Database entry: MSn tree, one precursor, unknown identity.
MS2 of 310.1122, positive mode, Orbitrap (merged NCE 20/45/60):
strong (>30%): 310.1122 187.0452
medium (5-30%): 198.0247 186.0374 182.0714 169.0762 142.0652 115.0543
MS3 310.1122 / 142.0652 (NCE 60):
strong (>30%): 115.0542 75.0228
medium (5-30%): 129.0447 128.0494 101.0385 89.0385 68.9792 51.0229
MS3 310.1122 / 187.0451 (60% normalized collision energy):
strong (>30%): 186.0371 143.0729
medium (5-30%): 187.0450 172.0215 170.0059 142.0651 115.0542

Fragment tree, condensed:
C16H16N5S+, minus C6H8N4S gives C10H8N+
Q: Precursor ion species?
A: [M+H]+
Q: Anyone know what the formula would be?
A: C16H15N5S
Q: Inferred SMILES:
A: Cc1cc(-c2nn3c(C(C)C)nnc3s2)c2ccccc2n1
